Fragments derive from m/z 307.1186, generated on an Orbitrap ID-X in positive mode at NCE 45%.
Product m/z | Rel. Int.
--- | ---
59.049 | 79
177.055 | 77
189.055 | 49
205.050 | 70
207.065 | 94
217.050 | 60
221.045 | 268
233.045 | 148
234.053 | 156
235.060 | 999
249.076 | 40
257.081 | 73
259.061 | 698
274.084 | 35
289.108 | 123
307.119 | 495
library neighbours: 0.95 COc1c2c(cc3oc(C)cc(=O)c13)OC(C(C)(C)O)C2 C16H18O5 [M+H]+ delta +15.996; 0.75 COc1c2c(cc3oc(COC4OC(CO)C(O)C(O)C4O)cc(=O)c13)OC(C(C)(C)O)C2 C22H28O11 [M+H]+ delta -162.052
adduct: [M+H]+
formula: C16H18O6
fragments: 259.061 C14H11O5+, 235.060 C12H11O5+, 221.045 C11H9O5+
class: 1-benzopyrans
name: Cimifugin
smiles: COc1c2c(cc3oc(CO)cc(=O)c13)OC(C(C)(C)O)C2
